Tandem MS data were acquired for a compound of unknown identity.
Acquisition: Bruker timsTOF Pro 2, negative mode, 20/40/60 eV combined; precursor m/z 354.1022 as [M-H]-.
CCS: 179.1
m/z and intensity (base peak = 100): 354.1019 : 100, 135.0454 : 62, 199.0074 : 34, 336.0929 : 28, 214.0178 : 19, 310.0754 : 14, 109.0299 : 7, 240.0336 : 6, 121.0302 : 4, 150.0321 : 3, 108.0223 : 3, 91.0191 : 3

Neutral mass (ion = [M-H]-): 354.1022 + 1.0073 = 355.1095 Da.
Mass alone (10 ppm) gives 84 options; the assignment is C16H21NO6S, error +1.5 ppm, RDBE 7.
MS2 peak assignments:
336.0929 C16H18NO5S-, loss of water (H2O)
310.0754 C14H16NO5S-, loss of C2H4O
240.0336 C10H10NO4S-, loss of C6H10O2
214.0178 C8H8NO4S-, loss of C8H12O2
199.0074 C8H7O4S-, loss of C8H13NO2
135.0454 C8H7O2-, loss of C8H13NO4S
121.0302 C7H5O2-, loss of C9H15NO4S
109.0299 C6H5O2-, loss of C10H15NO4S
108.0223 C6H4O2-, loss of C10H16NO4S
Which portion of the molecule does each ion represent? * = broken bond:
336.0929 *C1CC(NS(=O)(=O)c2cccc3c2OCCO3)C12CCOCC2
240.0336 *CC(*)NS(=O)(=O)c1cccc2c1OCCO2
214.0178 *NS(=O)(=O)c1cccc2c1OCCO2
199.0074 *S(=O)(=O)c1cccc2c1OCCO2
Compound: O=S(=O)(NC1CC(O)C12CCOCC2)c1cccc2c1OCCO2; Formula: C16H21NO6S
FYI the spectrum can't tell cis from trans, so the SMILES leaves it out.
